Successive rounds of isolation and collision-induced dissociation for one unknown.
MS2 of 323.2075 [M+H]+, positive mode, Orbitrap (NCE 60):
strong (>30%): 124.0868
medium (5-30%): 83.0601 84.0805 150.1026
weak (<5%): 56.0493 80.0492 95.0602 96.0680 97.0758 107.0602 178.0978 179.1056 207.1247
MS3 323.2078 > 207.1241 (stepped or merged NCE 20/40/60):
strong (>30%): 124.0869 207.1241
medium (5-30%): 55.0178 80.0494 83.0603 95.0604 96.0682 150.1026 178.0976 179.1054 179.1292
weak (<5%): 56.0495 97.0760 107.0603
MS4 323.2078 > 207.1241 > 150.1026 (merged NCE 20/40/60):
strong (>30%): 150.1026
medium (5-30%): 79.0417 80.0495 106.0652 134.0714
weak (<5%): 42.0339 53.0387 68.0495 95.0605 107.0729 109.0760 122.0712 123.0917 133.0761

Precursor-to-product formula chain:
C16H27N4O3+ -(C6H12O2)-> C10H15N4O+ -(C2H3NO)-> C8H12N3+
What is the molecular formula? C16H26N4O3. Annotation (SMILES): Cc1cc(N2CCC(N3CC(CO)OC(C)(C)C3)C2=O)n(C)n1.
